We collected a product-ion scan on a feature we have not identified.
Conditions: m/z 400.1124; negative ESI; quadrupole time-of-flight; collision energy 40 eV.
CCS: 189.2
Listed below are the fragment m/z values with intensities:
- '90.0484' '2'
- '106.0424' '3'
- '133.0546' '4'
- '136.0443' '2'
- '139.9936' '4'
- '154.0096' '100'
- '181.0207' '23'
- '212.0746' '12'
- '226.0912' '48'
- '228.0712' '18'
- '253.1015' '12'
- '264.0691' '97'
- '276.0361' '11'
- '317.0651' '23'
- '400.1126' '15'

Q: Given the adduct [M-H]-, what is the neutral mass? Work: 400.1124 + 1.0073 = 401.1197 Da.
Elemental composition C15H23N5O4S2 (+1.3 ppm, RDBE 7), picked from 160 formulas within 10 ppm.
My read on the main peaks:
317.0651 C12H17N2O4S2-, loss of C3H5N3
276.0361 C10H14NO4S2-, loss of C5H8N4
212.0746 C10H14NO2S-, loss of C5H8N4O2S
133.0546 C3H9N4S-, loss of C12H13NO4S
Substructure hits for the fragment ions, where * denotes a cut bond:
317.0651 *C(C)NS(=O)(=O)c1ccc(S(=O)(=O)N(CC)CC)cc1
276.0361 *S(=O)(=O)c1ccc(S(=O)(=O)N(CC)CC)cc1
212.0746 *c1ccc(S(=O)(=O)N(CC)CC)cc1
Taken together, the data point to N1,N1-diethyl-N4-[1-(4-methyl-4H-1,2,4-triazol-3-yl)ethyl]benzene-1,4-disulfonamide (C15H23N5O4S2; CCN(CC)S(=O)(=O)c1ccc(S(=O)(=O)NC(C)c2nncn2C)cc1).
Be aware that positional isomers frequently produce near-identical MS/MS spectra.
